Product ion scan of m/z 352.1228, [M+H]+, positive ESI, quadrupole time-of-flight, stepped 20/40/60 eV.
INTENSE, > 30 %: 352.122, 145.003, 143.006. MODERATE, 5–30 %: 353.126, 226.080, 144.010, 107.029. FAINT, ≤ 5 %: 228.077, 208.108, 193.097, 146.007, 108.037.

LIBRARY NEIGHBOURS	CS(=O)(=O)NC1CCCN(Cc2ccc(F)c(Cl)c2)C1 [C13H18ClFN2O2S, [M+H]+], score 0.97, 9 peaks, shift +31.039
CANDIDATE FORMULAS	C8H21ClF2N7O2P (+1.2 ppm), C17H19ClFN3O2 (+1.5 ppm), C10H16ClF2N9O (+5.9 ppm), C10H18FN7O4S (+8.6 ppm); 78 CHNOPSFCl formulas within 10 ppm
FORMULA	C17H19ClFN3O2
RDBE	9
GROUPS	amide, tertiary amine, benzene ring, piperidine, aryl fluoride, aryl chloride
SMILES	Cc1cc(C(=O)NC2CCCN(Cc3ccc(F)cc3Cl)C2)on1
